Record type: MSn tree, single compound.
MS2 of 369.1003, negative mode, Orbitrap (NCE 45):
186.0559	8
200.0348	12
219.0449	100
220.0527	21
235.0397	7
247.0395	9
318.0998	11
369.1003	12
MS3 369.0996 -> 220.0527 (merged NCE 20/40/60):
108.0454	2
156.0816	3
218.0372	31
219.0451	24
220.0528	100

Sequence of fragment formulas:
C20H18ClN2O3- -(C8H7NO2)-> C12H11ClNO-
- Ion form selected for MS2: [M-H]-
- State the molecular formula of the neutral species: C20H19ClN2O3
- Class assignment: Anilides
- Connectivity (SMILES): C1(=O)CCC(Nc2ccc(C(=O)Nc3ccc(OC)cc3)cc2Cl)=C1C
